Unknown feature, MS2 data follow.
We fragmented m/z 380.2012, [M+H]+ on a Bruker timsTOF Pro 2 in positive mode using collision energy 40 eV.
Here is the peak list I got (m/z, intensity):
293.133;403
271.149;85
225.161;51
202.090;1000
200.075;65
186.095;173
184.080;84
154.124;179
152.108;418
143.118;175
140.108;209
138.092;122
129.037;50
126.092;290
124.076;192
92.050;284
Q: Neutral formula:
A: C19H29N3O3S
Q: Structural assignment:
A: C1CN(CC(=O)N(C)CC)CC2(CCS(=O)(=Nc3ccccc3)CC2)O1
